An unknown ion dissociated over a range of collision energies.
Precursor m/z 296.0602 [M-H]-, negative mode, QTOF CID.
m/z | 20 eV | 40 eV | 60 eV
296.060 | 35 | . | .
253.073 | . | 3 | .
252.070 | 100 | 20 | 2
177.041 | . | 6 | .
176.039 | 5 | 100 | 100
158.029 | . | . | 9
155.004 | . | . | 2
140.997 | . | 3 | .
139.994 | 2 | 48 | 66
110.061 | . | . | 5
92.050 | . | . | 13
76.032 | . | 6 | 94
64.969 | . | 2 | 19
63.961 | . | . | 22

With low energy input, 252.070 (C12H14NO3S-) is the prominent product ion; with high energy input, 176.039 (C6H10NO3S-) is.
Fragments: 252.070 C12H14NO3S-; 176.039 C6H10NO3S-; 139.994 C6H4O2S-; 92.050 C6H6N-; 76.032 C6H4-; 64.969 HO2S-; 63.961 O2S-
Formula: C13H15NO5S
Name: rac-4-{[(1R,2S,4S)-7-oxabicyclo[2.2.1]heptan-2-yl]sulfamoyl}benzoic acid
Smiles: O=C(O)c1ccc(S(=O)(=O)NC2CC3CCC2O3)cc1
